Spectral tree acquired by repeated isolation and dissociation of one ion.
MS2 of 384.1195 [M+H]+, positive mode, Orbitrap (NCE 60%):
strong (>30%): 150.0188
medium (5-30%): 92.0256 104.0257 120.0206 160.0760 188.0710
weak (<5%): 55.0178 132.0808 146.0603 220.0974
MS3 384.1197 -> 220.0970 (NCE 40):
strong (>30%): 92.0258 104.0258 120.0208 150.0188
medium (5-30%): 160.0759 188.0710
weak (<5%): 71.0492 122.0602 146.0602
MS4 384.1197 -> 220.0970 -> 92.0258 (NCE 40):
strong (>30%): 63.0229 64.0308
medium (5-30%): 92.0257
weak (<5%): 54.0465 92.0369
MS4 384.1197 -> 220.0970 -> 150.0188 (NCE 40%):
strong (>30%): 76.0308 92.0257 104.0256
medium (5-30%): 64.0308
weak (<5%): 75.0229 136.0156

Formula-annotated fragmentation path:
C19H18N3O6+ -(C7H4N2O3)-> C12H14NO3+ -(C6H10NO2)-> C6H4O+
C19H18N3O6+ -(C7H4N2O3)-> C12H14NO3+ -(C5H10)-> C7H4NO3+
Formula: C19H17N3O6
Smiles: O=C(O)c1ccccc1NC(=O)C1CCCN1C(=O)c1ccc([N+](=O)[O-])cc1
Name: 2-[[1-(4-nitrobenzoyl)pyrrolidine-2-carbonyl]amino]benzoic acid
